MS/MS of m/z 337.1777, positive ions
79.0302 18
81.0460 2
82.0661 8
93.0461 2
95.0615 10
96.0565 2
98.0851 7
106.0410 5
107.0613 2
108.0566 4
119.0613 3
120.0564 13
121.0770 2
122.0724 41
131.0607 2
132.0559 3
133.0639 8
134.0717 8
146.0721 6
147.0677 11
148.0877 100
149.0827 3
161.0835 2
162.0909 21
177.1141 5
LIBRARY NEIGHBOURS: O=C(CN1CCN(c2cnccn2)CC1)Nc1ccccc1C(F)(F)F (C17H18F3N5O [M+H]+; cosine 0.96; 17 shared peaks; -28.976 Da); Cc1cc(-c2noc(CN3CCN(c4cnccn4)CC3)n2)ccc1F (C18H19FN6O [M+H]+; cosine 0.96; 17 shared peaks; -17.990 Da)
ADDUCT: [M+H]+
CANDIDATE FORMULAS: C18H20N6O (+1.7 ppm), C16H25N4O2P (-3.2 ppm), C10H24N8O3S (+3.6 ppm), C22H24O3 (-6.3 ppm), C12H24F4N2O4 (+9.5 ppm); 41 CHNOPSFCl formulas within 10 ppm
FORMULA: C18H20N6O
FRAGMENTS: 148.0877 C8H10N3+; 147.0677 C7H7N4+; 122.0724 C6H8N3+; 120.0564 C6H6N3+; 79.0302 C4H3N2+
SMILES: c1ccc(-c2noc(CCN3CCN(c4cnccn4)CC3)n2)cc1
INSTRUMENT: Bruker timsTOF Pro 2
COLLISION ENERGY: 60 eV
CCS: 184.6
